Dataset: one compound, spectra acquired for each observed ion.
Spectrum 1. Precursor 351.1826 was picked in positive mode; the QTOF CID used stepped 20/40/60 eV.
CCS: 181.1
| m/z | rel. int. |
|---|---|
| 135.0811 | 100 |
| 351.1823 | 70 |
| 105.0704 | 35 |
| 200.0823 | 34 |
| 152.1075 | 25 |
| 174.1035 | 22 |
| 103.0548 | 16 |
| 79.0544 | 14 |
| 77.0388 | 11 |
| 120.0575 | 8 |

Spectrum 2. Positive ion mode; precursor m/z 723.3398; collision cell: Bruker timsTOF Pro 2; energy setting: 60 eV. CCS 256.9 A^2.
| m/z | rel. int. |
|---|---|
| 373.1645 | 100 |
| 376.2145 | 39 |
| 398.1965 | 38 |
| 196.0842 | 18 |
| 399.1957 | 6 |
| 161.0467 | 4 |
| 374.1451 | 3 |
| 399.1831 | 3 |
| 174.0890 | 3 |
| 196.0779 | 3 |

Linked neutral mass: 350.1753 from 351.1826 as [M+H]+, 350.1753 from 723.3398 as [2M+Na]+
{"formula": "C20H22N4O2", "fragments": "from the [M+H]+ precursor, 200.0823 C11H10N3O+, 174.1035 C10H12N3+, 152.1075 C9H14NO+, 135.0811 C9H11O+, 105.0704 C8H9+", "name": "1-[2-(3-methoxyphenyl)ethyl]-3-(1-methyl-4-phenyl-1H-pyrazol-3-yl)urea", "smiles": "COc1cccc(CCNC(=O)Nc2nn(C)cc2-c2ccccc2)c1"}
